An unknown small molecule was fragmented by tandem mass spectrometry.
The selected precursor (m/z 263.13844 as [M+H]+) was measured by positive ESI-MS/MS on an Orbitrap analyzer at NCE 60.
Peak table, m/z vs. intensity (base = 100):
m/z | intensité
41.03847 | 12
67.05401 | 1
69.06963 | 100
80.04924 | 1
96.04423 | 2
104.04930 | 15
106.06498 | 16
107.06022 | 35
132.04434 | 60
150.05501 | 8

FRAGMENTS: 132.04434 C8H6NO+, 107.06022 C6H7N2+, 69.06963 C5H9+
FORMULA: C14H18N2O3
GROUPS: carboxylic acid, amide, pyridine
SMILES: O=C(O)CC(NC(=O)C1CCCC1)c1ccccn1
